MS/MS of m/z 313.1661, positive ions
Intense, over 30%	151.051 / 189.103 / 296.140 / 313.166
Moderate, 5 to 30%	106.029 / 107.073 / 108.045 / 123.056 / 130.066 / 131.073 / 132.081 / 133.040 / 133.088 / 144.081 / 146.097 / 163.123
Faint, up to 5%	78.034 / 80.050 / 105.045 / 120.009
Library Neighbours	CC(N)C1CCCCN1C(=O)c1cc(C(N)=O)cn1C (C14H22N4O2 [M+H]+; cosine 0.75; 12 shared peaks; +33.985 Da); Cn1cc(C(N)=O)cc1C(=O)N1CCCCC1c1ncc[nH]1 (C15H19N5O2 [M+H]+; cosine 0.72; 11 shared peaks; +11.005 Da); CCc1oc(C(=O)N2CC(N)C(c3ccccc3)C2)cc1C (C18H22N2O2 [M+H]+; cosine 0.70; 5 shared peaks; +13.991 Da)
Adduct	[M+H]+
Formula	C17H20N4O2
Fragments	296.140 C17H18N3O2+; 189.103 C11H13N2O+; 151.051 C7H7N2O2+; 146.097 C10H12N+; 133.088 C9H11N+; 133.040 C7H5N2O+; 132.081 C9H10N+; 131.073 C9H9N+
Groups	amide; pyridine; pyrrolidine
Smiles	Cc1cccc(C2CCCN2C(=O)c2cc(C(N)=O)cn2C)n1
Instrument	Bruker timsTOF Pro 2
Collision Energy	20/40/60 eV combined
Ccs	177.5
